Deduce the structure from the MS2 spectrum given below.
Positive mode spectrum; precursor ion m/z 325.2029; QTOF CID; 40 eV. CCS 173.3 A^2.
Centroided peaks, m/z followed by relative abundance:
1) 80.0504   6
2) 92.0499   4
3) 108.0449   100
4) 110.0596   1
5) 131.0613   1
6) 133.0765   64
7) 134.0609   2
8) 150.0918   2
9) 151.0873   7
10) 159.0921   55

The [M+H]+ assignment implies a neutral mass of 325.2029 - 1.0073 = 324.1956 Da.
24 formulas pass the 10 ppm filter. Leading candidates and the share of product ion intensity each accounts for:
C16H25FN4O2 -1.6 ppm, 100%
C19H24N4O +1.9 ppm, 100%
C17H29N2O2P -3.2 ppm, 100%
C12H21FN10 +6.6 ppm, 100%
C16H28N4OS -8.5 ppm, 100%
Fragment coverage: C19H24N4O equals C12H21FN10. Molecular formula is C19H24N4O (+1.9 ppm, RDBE 10).
Given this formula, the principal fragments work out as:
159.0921 C10H11N2+, loss of C9H14N2O
151.0873 C8H11N2O+, loss of C11H14N2
133.0765 C8H9N2+, loss of C11H16N2O
108.0449 C6H6NO+, loss of C13H19N3
80.0504 C5H6N+, loss of C14H19N3O
Fragmentation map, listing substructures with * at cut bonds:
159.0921 *C(C)c1nc2ccccc2n1C
133.0765 *c1nc2ccccc2n1C
108.0449 *Cc1ccc(O*)nc1
80.0504 *c1ccc(*)nc1
These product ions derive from c1ccc2c(c1)nc(C(C)NCc1ccc(OC(C)C)nc1)n2C, molecular formula C19H24N4O.
